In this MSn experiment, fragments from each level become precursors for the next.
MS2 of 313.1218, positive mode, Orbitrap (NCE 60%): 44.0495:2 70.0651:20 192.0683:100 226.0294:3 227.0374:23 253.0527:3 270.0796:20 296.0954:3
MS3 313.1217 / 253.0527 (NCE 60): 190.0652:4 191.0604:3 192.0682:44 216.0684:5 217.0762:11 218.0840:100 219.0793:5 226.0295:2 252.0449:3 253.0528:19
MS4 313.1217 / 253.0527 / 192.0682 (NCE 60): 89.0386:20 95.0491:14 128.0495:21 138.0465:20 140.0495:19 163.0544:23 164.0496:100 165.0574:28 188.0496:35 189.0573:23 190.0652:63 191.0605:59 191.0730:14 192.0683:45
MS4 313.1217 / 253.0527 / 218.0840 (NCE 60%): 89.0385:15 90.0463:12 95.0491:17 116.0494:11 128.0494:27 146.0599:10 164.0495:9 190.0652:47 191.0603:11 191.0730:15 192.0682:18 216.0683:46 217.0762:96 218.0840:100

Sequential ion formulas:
C17H18ClN4+, minus C2H8N2 gives C15H10ClN2+, minus C2H2Cl gives C13H8N2+
C17H18ClN4+, minus C2H8N2 gives C15H10ClN2+, minus Cl gives C15H10N2+
What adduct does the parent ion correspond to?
[M+H]+
Molecular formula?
C17H17ClN4
Is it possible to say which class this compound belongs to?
Organoheterocyclic compounds > Benzodiazepines > Dibenzodiazepines
Any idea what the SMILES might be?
Clc1ccc2c(c1)N=C(N1CCNCC1)c1ccccc1N2
Q: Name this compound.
N-Desmethylclozapine
